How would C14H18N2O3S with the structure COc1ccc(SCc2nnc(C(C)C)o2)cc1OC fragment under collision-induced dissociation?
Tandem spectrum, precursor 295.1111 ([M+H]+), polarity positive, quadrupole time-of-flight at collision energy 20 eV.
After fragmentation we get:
MAJOR (over 30%): 170.0400 [C8H10O2S+] / 295.1118 [C14H19N2O3S+] | MODERATE (5 to 30%): 126.0794 [C6H10N2O+] / 169.0323 [C8H9O2S+] / 183.0481 [C9H11O2S+] / 208.0434
